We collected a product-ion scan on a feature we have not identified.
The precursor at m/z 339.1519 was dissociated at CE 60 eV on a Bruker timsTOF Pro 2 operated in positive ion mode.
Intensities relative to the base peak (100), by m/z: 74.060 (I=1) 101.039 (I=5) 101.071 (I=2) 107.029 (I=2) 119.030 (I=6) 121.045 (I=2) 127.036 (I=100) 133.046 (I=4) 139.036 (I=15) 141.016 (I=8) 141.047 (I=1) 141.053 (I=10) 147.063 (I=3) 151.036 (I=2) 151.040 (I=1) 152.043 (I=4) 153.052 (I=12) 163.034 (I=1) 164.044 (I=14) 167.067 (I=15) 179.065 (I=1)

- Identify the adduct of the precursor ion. [M+H]+
- What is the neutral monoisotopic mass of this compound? 338.1442
- Precursor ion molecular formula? C17H21F2N2O3+
- For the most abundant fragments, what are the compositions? 167.067 C10H9F2+, 139.036 C8H5F2+, 127.036 C7H5F2+
- Note: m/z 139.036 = C8H5F2+
- Name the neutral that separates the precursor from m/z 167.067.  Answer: C7H12N2O3
- Which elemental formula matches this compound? C17H20F2N2O3
- Number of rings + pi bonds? 8
- Substructure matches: amide; benzene ring; aryl fluoride
- Compound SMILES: c1cc(C2(C(=O)NC3CN(C(C)=O)C3)CCOCC2)c(F)cc1F
